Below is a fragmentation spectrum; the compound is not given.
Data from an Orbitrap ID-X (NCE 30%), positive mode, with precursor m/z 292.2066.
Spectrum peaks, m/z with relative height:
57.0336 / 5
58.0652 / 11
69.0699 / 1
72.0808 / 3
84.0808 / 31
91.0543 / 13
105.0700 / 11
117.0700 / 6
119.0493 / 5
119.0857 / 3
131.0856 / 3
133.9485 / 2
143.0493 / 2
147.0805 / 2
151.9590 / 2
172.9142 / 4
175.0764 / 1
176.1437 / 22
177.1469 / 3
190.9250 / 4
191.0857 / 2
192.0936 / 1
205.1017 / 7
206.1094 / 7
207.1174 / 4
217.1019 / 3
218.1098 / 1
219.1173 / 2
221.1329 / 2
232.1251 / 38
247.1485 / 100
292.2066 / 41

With [M+H]+ as the ion type, we get M = 292.2066 - 1.0073 = 291.1993.
Q: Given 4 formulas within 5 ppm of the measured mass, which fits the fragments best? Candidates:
C18H26FNO -1.8 ppm, 39%
C21H25N +2.1 ppm, 89%
C11H23F2N7 +3.5 ppm, 73%
C13H29N3O2S +4.4 ppm, 52%
In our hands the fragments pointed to C21H25N: +2.1 ppm, RDBE 10.
Assign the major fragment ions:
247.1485 C19H19+, loss of dimethylamine or ethylamine (C2H7N)
232.1251 C18H16+, loss of C3H10N
176.1437 C12H18N+, loss of C9H8
84.0808 C5H10N+, loss of C16H16
58.0652 C3H8N+, loss of C18H18; dimethyliminium
The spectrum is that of Melitracen, C21H25N, SMILES CN(C)CCC=C1c2ccccc2C(C)(C)c2ccccc21.
